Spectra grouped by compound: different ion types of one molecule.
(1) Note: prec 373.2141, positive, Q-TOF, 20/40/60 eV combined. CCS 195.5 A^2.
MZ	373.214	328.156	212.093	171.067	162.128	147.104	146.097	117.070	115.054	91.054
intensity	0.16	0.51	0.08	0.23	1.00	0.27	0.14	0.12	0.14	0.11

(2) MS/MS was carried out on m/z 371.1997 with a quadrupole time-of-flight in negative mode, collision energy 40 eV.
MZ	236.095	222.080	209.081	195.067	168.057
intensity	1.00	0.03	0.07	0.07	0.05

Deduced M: 372.2068 from 373.2141 as [M+H]+; 372.2070 from 371.1997 as [M-H]-.
What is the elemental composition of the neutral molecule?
C22H24N6
Peak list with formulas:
from the [M-H]- precursor, 236.095 C13H10N5-, 222.080 C12H8N5-, 209.081 C12H9N4-, 195.067 C11H7N4-
Deduced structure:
N(C)(C)C(c1ccccc1)C(C)Nc1cc(-c2ccccc2)nc2ncnn12
